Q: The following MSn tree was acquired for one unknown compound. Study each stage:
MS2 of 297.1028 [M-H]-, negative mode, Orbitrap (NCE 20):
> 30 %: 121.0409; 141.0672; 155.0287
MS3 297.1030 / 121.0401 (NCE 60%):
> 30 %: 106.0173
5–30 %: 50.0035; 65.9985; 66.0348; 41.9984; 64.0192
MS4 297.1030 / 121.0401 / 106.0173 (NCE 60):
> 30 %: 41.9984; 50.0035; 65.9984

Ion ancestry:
C12H17N4O3S-, minus C6H12N2O2S gives C6H5N2O-, minus CH3 gives C5H2N2O-
Provide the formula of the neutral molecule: C12H18N4O3S. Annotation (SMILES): CNC(=O)c1ccsc1NC(=O)NC(C(N)=O)C(C)C.
